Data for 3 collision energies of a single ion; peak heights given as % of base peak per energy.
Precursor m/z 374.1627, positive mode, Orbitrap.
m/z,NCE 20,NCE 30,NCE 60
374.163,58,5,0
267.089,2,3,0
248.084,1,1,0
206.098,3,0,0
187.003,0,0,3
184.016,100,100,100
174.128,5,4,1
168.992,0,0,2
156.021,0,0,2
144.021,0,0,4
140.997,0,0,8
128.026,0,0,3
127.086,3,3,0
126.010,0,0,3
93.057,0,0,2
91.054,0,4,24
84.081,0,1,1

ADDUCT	[M+H]+
FRAGMENTS	184.016 C8H7ClNO2+, 91.054 C7H7+
FORMULA	C20H24ClN3O2
NAME	Clebopride
SMILES	COc1cc(N)c(Cl)cc1C(=O)NC1CCN(Cc2ccccc2)CC1
